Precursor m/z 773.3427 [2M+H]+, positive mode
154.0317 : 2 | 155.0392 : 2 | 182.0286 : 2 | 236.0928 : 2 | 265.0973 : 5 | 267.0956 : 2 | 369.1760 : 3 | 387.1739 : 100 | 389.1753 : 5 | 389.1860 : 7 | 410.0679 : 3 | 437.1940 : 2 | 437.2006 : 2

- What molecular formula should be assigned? C21H26N2O3S
- Key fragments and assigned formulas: 387.1739 C21H27N2O3S+
- Canonical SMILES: Cc1ccc(C)c(OC2CCN(C(=O)c3cnc(C4CCCO4)s3)CC2)c1
- Instrument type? Bruker timsTOF Pro 2
- Which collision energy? 20/40/60 eV combined
- CCS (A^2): 278.6
